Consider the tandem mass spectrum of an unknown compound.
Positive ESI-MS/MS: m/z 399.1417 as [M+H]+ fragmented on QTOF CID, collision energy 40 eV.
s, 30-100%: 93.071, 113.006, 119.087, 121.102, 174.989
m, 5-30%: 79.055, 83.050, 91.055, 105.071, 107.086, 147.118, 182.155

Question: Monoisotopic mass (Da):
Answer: 398.1334
Question: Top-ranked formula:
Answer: C18H26N2O4S2
Question: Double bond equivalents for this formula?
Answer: 7
Question: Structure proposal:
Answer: CS(=O)(=O)c1ccc(CNC(=O)N2CC3(CCC3)C2C2CCOCC2)s1
Question: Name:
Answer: N-[(5-methanesulfonylthiophen-2-yl)methyl]-1-(oxan-4-yl)-2-azaspiro[3.3]heptane-2-carboxamide
